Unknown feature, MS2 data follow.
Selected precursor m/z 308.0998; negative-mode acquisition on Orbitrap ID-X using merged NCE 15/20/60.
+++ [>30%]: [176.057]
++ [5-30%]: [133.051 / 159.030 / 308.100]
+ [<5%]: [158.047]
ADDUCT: [M-H]-
PRECURSOR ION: C12H14N5O5-
FRAGMENTS: 176.057 C7H6N5O-; 133.051 C5H9O4-
FORMULA: C12H15N5O5
RDBE: 8
NP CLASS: Carbohydrates / Nucleosides
GROUPS: amide; alcohol; aniline nitrogen; pyrimidine
NAME: sangivamycin
SMILES: NC(=O)c1cn(C2OC(CO)C(O)C2O)c2ncnc(N)c12
